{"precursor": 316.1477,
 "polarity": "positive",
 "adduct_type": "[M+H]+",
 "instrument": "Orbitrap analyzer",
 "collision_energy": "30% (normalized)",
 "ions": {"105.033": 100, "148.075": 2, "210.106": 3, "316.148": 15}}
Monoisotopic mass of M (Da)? 315.1405. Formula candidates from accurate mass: C17H21N3OS (-0.3 ppm), C15H23FNO3P (+1.5 ppm), C12H24F2NO4P (-2.2 ppm), C11H24Cl2FN5 (+3.6 ppm), C12H21F4N3S (+3.8 ppm); 15 CHNOPSFCl formulas within 5 ppm. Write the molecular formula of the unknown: C17H21N3OS. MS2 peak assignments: 105.033 C7H5O+. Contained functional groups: amide; benzene ring; piperazine; thiazole. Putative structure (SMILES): CC(C)c1cnc(N2CCN(C(=O)c3ccccc3)CC2)s1.
